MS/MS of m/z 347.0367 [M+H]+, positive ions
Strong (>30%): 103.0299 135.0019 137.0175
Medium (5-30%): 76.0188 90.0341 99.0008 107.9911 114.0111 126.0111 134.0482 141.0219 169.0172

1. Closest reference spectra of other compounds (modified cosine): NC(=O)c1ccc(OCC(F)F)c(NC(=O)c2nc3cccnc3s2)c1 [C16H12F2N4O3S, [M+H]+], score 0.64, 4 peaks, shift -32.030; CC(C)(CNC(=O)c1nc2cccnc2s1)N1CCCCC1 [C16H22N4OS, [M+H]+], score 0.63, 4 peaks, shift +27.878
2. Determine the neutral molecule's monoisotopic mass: 346.0291
3. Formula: C15H11ClN4O2S
4. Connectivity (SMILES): CC(=O)Nc1cc(NC(=O)c2nc3cccnc3s2)ccc1Cl
5. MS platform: Bruker timsTOF Pro 2
6. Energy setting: 60 eV
7. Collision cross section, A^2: 189.5
